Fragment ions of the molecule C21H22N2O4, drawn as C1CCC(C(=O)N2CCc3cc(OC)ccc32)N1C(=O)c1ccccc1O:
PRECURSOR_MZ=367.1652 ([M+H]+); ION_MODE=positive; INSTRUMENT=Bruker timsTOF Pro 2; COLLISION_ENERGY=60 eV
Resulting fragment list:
m/z 121.029 (100%) <C7H5O2+> | 70.066 (29%) <C4H8N+> | 93.033 (9%) <C6H5O+> | 93.042 (2%) | 150.089 (2%) | 111.046 (2%).
Ion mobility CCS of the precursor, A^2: 267.6
